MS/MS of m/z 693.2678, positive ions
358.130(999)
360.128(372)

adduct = [2M+Na]+
formula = C17H22ClN3O2
precursor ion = C34H44Cl2N6NaO4+
instrument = Bruker timsTOF Pro 2
collision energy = 40 eV
ccs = 249.9
